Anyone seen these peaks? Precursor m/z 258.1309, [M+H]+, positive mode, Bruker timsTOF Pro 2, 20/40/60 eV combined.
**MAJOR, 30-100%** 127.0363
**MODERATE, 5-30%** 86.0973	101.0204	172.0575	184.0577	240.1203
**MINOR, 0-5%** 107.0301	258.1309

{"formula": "C13H17F2NO2", "smiles": "CC(C)C(O)CNC(=O)Cc1ccc(F)cc1F"}
